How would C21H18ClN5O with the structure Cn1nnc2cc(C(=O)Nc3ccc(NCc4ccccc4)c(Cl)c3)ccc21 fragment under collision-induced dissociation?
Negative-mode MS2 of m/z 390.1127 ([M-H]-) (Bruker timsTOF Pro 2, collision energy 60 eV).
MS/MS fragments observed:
# m/e;rel_int;Annotation
131.0250;0.02;C7H3N2O-
167.0020;1.00;C7H4ClN2O-
228.0326;0.05;
256.0259;0.08;
CCS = 206.6
